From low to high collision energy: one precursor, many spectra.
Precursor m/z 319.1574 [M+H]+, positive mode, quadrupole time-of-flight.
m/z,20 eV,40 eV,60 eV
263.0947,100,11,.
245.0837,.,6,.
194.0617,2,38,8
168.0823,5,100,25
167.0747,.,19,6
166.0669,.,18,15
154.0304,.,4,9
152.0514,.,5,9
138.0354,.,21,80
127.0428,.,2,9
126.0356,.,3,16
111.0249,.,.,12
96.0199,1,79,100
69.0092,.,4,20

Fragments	263.0947 C12H12FN4O2+; 194.0617 C10H9FNO2+; 168.0823 C9H11FNO+; 166.0669 C9H9FNO+; 138.0354 C7H5FNO+; 126.0356 C6H5FNO+; 111.0249 C6H4FO+
Formula	C16H19FN4O2
Smiles	CC1CN(C(=O)c2ncn(C(C)(C)C)n2)c2cccc(F)c2O1
